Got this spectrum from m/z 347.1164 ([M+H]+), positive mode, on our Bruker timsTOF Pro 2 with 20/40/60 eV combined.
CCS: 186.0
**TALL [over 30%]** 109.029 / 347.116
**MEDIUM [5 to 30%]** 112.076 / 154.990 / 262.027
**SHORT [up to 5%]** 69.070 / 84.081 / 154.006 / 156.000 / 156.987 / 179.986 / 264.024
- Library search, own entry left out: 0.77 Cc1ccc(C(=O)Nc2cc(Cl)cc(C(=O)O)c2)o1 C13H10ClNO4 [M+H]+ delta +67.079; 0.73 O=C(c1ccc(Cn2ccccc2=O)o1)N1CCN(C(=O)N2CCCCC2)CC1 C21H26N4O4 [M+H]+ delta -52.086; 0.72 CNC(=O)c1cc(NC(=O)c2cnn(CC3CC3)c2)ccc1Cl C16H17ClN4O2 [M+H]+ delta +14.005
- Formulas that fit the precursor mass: C19H14F4N2 (-0.5 ppm), C18H19ClN2O3 (+2.0 ppm), C13H24F2O4S2 (+2.1 ppm), C10H17F3N4O6 (-2.6 ppm), C10H24Cl2N6OS (-5.2 ppm); 92 CHNOPSFCl formulas within 10 ppm
- What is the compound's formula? C18H19ClN2O3
- Assign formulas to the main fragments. 262.027 C13H9ClNO3+, 112.076 C6H10NO+, 109.029 C6H5O2+
- How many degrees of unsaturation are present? 10
- Structure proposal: Cc1occc1C(=O)Nc1ccc(C(=O)N2CCCCC2)c(Cl)c1
